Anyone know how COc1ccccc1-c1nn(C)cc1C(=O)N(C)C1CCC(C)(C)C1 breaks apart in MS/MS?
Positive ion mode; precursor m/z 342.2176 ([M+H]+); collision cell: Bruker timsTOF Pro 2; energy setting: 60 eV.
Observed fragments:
215.0818(7) C12H11N2O2+
200.0587(100) C11H8N2O2+
199.0510(6) C11H7N2O2+
187.0874(4) C11H11N2O+
174.0795(17) C10H10N2O+
172.0638(13) C10H8N2O+
171.0559(4) C10H7N2O+
160.0759(3)
146.0846(3) C9H10N2+
146.0600(6)
144.0665(5)
143.0614(3) C9H7N2+
131.0496(4)
118.0651(5) C8H8N+
117.0578(4)
115.0543(4)
CCS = 186.0
